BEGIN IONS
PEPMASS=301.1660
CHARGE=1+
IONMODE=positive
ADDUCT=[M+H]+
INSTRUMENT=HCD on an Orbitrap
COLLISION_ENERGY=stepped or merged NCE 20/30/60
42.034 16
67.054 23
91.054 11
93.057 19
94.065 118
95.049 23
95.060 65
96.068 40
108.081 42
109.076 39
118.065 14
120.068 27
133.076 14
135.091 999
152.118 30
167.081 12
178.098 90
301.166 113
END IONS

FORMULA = C16H20N4O2
SMILES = COc1cccc(NC(=O)NC2CCCc3nn(C)cc32)c1
